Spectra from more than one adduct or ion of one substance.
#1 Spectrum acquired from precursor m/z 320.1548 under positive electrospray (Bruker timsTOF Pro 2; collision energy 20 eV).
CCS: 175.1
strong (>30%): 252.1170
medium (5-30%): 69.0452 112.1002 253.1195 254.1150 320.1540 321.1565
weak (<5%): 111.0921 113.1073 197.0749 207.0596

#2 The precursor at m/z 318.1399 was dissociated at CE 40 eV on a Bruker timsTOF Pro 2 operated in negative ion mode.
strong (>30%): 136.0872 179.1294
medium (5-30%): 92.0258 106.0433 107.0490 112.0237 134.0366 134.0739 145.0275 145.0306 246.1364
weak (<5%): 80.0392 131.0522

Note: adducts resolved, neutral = 319.1475 from 320.1548 as [M+H]+, 319.1472 from 318.1399 as [M-H]-.
Formula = C15H21N5OS
Fragments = from the [M+H]+ precursor, 252.1170 C12H18N3OS+, 112.1002 C6H12N2+, 69.0452 C3H5N2+
Smiles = CCc1ncc(C(=O)N2CCN(CC)C(c3ncc[nH]3)C2)s1
